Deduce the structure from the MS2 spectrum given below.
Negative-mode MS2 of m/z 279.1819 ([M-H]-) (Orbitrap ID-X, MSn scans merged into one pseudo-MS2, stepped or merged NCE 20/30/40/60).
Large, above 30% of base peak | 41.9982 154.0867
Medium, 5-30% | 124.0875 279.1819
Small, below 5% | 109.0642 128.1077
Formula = C14H24N4O2
Smiles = CCc1nn(C)cc1NC(=O)NCC1(O)CCCCC1
